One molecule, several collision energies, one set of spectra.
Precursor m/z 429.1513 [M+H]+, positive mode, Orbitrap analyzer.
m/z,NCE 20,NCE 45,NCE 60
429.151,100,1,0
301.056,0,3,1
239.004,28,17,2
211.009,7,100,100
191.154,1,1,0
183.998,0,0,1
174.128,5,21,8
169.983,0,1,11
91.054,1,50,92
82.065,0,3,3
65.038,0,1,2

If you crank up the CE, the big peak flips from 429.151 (C22H26ClN4OS+) to 211.009 (C9H8ClN2S+).
FORMULA: C22H25ClN4OS
SMILES: CN(CC(=O)NC1CCN(Cc2ccccc2)CC1)c1nc2c(Cl)cccc2s1
